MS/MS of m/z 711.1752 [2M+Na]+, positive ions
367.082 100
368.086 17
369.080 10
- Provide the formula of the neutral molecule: C18H17ClN2O3
- IHD? 11
- Instrument: Bruker timsTOF Pro 2
- CE: 40 eV
- CCS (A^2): 253.9
